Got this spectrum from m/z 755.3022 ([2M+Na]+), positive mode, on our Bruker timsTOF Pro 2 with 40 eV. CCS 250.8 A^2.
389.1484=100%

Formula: C21H22N2O4
